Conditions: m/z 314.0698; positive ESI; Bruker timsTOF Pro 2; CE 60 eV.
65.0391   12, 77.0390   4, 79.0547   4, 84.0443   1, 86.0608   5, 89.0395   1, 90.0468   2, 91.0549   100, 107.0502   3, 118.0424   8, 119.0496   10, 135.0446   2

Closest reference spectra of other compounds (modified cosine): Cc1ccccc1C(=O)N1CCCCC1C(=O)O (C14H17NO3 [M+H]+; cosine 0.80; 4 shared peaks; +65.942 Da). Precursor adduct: [M+H]+. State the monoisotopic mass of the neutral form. 313.0620. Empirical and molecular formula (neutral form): C13H15NO6S. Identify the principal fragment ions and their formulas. 119.0496 C8H7O+; 118.0424 C8H6O+; 107.0502 C7H7O+; 91.0549 C7H7+; 86.0608 C4H8NO+; 79.0547 C6H7+; 77.0390 C6H5+; 65.0391 C5H5+. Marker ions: 91.0549 = benzyl/tropylium, 77.0390 = phenyl. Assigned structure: O=C(O)C1CN(S(=O)(=O)c2cccc3c2OCC3)CCO1.
